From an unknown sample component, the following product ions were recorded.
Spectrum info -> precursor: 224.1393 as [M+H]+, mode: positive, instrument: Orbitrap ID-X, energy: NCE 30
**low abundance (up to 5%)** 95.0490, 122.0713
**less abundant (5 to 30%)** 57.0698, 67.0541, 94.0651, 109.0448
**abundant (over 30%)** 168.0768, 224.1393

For [M+H]+ the neutral molecule weighs 224.1393 - 1.0073 = 223.1320.
Formula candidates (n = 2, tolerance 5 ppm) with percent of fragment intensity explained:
C11H17N3O2 -0.2 ppm, 97%
C6H18ClN7 +3.6 ppm, 6%
Fragment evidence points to C11H17N3O2; deviation -0.2 ppm, 5 rings plus double bonds.
Peak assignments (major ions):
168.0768 C7H10N3O2+, loss of butene (C4H8)
122.0713 C6H8N3+, loss of C5H10O2
67.0541 C5H7+, loss of C6H11N3O2
57.0698 C4H9+, loss of C7H9N3O2; butyl cation
Structural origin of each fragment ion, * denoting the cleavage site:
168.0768 *n1nnc2c1CC(C(=O)O)CC2
57.0698 *CC(C)C
Answer: C11H17N3O2, CC(C)Cn1nnc2c1CC(C(=O)O)CC2
